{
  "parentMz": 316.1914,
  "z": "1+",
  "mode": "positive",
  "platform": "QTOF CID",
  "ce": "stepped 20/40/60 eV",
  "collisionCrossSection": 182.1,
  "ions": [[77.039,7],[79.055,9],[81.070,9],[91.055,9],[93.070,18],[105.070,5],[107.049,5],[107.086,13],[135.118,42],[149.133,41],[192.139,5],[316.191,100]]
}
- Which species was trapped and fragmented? [M+H]+
- Give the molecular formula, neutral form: C19H25NO3
- Propose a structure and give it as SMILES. O=C(COc1ccccc1O)NCC12CC3CC(CC(C3)C1)C2
